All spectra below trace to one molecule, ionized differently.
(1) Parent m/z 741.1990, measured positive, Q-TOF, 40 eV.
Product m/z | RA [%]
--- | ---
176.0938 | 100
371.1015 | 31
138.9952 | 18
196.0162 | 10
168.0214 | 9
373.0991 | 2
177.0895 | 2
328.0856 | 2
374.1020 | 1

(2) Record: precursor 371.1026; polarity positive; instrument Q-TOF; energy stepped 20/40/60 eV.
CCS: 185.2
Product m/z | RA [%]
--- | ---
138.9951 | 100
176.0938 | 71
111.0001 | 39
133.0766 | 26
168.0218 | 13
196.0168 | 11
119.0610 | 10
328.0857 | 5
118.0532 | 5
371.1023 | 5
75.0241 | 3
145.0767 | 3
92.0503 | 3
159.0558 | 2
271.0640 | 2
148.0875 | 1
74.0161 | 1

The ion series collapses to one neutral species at 370.0959 from 741.1990 as [2M+H]+, 370.0953 from 371.1026 as [M+H]+.
Formula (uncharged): C17H15ClN6O2. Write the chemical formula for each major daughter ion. from the [M+H]+ precursor, 176.0938 C8H10N5+; 168.0218 C8H7ClNO+; 138.9951 C7H4ClO+; 133.0766 C8H9N2+; 111.0001 C6H4Cl+. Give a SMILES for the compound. Cn1nnnc1-c1cccc(NC(=O)CNC(=O)c2cccc(Cl)c2)c1. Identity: 2-[(3-chlorophenyl)formamido]-N-[3-(1-methyl-1H-1,2,3,4-tetrazol-5-yl)phenyl]acetamide.
